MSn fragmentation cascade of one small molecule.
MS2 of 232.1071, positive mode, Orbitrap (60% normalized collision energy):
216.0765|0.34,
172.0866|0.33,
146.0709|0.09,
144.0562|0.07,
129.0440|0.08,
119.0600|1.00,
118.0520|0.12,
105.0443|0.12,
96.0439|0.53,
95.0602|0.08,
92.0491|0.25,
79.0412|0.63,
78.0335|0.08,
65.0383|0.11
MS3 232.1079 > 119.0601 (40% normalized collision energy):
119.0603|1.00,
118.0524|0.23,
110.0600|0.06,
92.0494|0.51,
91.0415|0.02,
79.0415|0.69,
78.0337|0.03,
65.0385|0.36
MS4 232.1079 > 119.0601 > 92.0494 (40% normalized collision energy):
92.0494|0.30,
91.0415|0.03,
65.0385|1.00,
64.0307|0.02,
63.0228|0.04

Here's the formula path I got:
C12H14N3O2+ -(C5H7NO2)-> C7H7N2+ -(CHN)-> C6H6N+
1. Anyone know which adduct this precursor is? [M+H]+
2. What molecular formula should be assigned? C12H13N3O2
3. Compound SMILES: CC(C)c1cc(C(=O)O)nn1-c1ccncc1
4. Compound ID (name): 5-(propan-2-yl)-1-(pyridin-4-yl)-1H-pyrazole-3-carboxylic acid
